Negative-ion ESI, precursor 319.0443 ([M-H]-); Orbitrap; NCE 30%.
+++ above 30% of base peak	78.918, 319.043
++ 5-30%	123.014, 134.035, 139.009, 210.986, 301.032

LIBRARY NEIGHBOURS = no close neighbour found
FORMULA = C15H17BrN2O
NEUTRAL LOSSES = H2O (water) to 301.032
DIAGNOSTIC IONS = 78.918 = bromide
GROUPS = amide, benzene ring, aryl bromide
SMILES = CC(=NNC(=O)C1CC12CCC2)c1ccc(Br)cc1
